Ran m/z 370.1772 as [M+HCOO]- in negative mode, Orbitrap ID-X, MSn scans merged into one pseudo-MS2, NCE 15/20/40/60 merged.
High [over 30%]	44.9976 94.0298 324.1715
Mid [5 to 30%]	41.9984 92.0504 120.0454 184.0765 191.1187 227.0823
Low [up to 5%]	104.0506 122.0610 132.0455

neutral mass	325.1790
precursor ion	C20H24N3O4-
fragments	324.1715 C19H22N3O2-, 120.0454 C7H6NO-, 94.0298 C5H4NO-
diagnostic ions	41.9984 = cyanate
formula	C19H23N3O2
name	N-BENZYL-6-OXO-1-[2-(PYRROLIDIN-1-YL)ETHYL]-1,6-DIHYDROPYRIDINE-3-CARBOXAMIDE
smiles	O=C(NCc1ccccc1)c1ccc(=O)n(CCN2CCCC2)c1
